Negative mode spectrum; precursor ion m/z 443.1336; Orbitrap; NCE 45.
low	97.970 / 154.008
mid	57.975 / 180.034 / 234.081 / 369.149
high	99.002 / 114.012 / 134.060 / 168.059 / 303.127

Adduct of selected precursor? [M-H]-
What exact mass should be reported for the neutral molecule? 444.1402
Looking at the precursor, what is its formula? C20H23N6O2S2-
What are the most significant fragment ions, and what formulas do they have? 303.127 C15H19N4OS-, 234.081 C10H12N5S-, 154.008 C5H4N3OS-, 114.012 C3H4N3S-, 99.002 C3H3N2S-, 57.975 CNS-
Deduce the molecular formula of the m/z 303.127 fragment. C15H19N4OS-
Q: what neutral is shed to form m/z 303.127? C5H4N2OS
State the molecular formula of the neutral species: C20H24N6O2S2
Equivalents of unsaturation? 12
Substructure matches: amide, thioether, benzene ring, thiazole
SMILES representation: Cc1cccc(C(=O)NC(c2nnc(SCC(=O)Nc3nccs3)n2C)C(C)C)c1
